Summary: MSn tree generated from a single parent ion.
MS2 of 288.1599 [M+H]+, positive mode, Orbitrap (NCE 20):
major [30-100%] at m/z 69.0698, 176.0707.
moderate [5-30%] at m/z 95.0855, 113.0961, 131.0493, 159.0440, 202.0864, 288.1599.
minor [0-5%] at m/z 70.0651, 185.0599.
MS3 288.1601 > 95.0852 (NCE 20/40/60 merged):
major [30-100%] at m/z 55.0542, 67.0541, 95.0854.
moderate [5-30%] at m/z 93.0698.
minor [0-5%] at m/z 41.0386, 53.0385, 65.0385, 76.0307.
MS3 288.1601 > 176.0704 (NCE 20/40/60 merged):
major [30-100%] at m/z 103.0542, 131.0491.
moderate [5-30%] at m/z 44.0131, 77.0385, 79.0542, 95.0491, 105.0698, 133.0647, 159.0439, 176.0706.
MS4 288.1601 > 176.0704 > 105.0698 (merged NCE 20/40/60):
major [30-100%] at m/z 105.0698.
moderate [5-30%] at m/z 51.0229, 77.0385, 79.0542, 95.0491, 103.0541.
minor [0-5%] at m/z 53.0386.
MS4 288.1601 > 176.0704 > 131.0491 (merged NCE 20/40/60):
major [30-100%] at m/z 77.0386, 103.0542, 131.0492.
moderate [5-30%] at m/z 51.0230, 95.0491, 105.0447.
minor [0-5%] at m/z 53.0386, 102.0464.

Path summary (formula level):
C17H22NO3+ -(C10H11NO3)-> C7H11+
C17H22NO3+ -(C7H12O)-> C10H10NO2+ -(C2HNO2)-> C8H9+
C17H22NO3+ -(C7H12O)-> C10H10NO2+ -(CH3NO)-> C9H7O+
Elemental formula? C17H21NO3
SMILES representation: c1(CC(=O)NC2CC(C)OC(C)C2)coc2ccccc12
